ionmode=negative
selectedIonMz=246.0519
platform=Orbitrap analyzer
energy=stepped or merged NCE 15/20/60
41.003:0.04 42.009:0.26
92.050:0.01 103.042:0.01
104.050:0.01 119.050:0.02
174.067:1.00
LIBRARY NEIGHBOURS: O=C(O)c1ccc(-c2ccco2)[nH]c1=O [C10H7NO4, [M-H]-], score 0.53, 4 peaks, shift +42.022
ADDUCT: [M-H]-
NEUTRAL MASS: 247.0593
FORMULA: C11H9N3O4
FRAGMENTS: 174.067 C9H8N3O-; 42.009 N3-; 41.003 C2HO-
SMILES: [N-]=[N+]=NCc1cccc(C(O)=CC(=O)C(=O)O)c1
NAME: HIV-1 Integrase Inhibitor
